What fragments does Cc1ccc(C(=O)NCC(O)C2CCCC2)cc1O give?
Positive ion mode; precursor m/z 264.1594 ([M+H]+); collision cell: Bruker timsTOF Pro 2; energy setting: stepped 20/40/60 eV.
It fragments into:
m/z 77.039 / 19 C6H5+, 79.055 / 9 C6H7+, 95.086 / 4 C7H11+, 107.050 / 18 C7H7O+, 109.065 / 4 C7H9O+, 135.045 / 100 C8H7O2+, 152.071 / 7 C8H10NO2+, 246.150 / 19 C15H20NO2+.
Ion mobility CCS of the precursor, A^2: 164.8
